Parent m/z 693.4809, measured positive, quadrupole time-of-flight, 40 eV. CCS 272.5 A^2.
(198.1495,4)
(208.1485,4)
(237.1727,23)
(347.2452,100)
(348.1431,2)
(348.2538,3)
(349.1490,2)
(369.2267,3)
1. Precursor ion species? [2M+H]+
2. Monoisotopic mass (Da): 346.2369
3. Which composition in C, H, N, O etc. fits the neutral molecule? C19H30N4O2
4. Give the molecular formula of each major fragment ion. 347.2452 C19H31N4O2+, 237.1727 C12H21N4O+
5. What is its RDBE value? 7
6. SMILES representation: CC(C)Cc1cc(C(=O)NC2CCN(C(=O)C3CCCCC3)C2)[nH]n1
